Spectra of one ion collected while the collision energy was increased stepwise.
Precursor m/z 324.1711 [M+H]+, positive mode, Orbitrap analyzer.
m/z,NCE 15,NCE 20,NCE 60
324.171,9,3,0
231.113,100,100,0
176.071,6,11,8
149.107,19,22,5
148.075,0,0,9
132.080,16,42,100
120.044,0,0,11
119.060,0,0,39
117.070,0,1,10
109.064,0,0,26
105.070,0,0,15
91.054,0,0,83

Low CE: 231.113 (C13H15N2O2+) most intense. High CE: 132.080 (C9H10N+) most intense.
FRAGMENTS: 231.113 C13H15N2O2+, 176.071 C10H10NO2+, 149.107 C9H13N2+, 132.080 C9H10N+, 120.044 C7H6NO+, 91.054 C7H7+
FORMULA: C19H21N3O2
SMILES: CC(=NNC(=O)CCC(=O)Nc1ccccc1)c1ccc(C)cc1
